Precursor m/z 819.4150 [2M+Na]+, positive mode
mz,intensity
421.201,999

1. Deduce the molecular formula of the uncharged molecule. C22H27FN4O2
2. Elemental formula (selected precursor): C44H54F2N8NaO4+
3. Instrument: Bruker timsTOF Pro 2
4. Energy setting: 20/40/60 eV combined
5. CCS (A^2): 272.1
